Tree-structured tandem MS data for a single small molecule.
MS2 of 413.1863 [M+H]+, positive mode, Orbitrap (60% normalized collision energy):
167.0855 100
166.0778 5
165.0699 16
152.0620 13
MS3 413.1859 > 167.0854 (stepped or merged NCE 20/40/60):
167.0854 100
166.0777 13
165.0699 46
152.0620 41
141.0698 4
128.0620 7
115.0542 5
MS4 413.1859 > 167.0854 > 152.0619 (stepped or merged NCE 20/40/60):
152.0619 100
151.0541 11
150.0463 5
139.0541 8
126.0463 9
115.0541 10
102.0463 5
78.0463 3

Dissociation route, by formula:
C26H25N2O3+ -(C13H14N2O3)-> C13H11+ -(CH3)-> C12H8+
Give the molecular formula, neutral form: C26H24N2O3
Which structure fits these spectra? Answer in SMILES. O=C1OC2(CCN(C(=O)NC(c3ccccc3)c3ccccc3)CC2)c2ccccc21
